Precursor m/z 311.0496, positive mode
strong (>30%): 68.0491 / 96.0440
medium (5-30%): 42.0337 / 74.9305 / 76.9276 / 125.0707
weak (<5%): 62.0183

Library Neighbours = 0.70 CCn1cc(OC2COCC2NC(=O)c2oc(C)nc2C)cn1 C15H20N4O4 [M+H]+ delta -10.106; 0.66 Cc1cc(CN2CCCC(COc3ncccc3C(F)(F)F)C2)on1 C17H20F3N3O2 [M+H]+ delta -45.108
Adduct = [M+H]+
Formula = C12H15BrN4O
Precursor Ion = C12H16BrN4O+
Smiles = Cc1cc(CN2CC(Cn3cc(Br)cn3)C2)on1
Name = 5-({3-[(4-bromo-1H-pyrazol-1-yl)methyl]azetidin-1-yl}methyl)-3-methyl-1,2-oxazole
Instrument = Orbitrap ID-X
Collision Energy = 60% (normalized)
